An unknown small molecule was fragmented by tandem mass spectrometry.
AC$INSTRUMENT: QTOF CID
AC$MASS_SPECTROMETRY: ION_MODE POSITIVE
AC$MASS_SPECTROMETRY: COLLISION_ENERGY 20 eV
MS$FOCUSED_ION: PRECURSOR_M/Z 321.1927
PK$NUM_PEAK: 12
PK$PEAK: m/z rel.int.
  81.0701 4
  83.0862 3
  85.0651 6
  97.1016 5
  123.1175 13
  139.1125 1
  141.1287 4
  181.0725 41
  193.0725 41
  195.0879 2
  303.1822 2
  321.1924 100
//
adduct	[M+H]+
precursor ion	C16H25N4O3+
formula	C16H24N4O3
groups	aniline nitrogen, nitrile, pyrimidine
smiles	Cn1c(NCC2CCOC2C(C)(C)C)c(C#N)c(=O)n(C)c1=O
